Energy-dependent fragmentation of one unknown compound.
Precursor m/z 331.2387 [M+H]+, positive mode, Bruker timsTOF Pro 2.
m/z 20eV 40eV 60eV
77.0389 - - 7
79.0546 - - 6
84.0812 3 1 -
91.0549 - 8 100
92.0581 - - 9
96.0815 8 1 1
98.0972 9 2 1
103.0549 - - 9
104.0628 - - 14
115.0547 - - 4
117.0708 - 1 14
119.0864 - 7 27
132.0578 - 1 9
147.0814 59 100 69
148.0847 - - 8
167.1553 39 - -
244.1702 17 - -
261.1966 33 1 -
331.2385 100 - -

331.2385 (C20H31N2O2+) rules the low-energy spectrum, and 91.0549 (C7H7+) rules the high-energy one.
1. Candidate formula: C20H30N2O2
2. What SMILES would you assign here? CC(C)C(=O)NCC1CCCN(C(=O)c2ccc(C(C)C)cc2)C1
